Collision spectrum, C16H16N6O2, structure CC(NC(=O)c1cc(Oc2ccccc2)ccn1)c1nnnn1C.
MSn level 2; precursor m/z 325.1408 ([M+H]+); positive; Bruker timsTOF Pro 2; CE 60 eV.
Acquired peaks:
m/z 115.055;100, 170.061;60 C11H8NO+, 77.039;13 C6H5+, 140.050;12 C10H6N+, 152.050;11 C11H6N+, 142.066;9 C10H8N+, 143.049;4, 169.053;3, 89.039;3
CCS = 178.9
